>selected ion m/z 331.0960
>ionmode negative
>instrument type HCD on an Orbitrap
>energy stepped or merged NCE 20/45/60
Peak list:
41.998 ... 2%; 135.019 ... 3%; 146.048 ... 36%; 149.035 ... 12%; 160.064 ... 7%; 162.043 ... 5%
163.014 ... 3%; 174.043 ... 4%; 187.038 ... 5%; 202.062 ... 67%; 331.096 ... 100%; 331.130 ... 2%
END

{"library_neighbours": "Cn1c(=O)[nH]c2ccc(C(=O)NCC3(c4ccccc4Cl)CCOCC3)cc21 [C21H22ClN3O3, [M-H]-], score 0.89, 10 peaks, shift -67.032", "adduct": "[M-H]-", "candidate_formulas": "C15H21ClO6 (+1.8 ppm), C16H17ClN4O2 (-2.2 ppm), C17H20N2OS2 (+4.7 ppm), C9H22ClN4O5P (+4.9 ppm), C11H20ClF3N4S (-5.0 ppm); 44 CHNOPSFCl formulas within 5 ppm", "formula": "C16H17ClN4O2", "precursor_ion": "C16H16ClN4O2-", "fragments": "202.062 C10H8N3O2-", "smiles": "CN(Cc1cc(Cl)cn1C)C(=O)c1ccc2[nH]c(=O)n(C)c2c1", "name": "N-[(4-chloro-1-methyl-1H-pyrrol-2-yl)methyl]-N,3-dimethyl-2-oxo-2,3-dihydro-1H-1,3-benzodiazole-5-carboxamide"}
